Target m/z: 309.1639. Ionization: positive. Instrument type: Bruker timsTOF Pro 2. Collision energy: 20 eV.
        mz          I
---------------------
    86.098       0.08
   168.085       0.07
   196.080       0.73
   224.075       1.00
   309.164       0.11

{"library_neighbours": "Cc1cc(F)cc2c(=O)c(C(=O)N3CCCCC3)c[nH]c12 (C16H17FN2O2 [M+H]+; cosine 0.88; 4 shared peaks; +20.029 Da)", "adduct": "[M+H]+", "formula": "C16H24N2O2S", "fragments": "224.075 C11H14NO2S+; 196.080 C10H14NOS+; 86.098 C5H12N+", "rdbe": "6", "smiles": "CCC1CCc2c(sc(=O)n2CC(=O)N2CCCCC2)C1", "name": "6-ethyl-3-[2-oxo-2-(piperidin-1-yl)ethyl]-2,3,4,5,6,7-hexahydro-1,3-benzothiazol-2-one"}
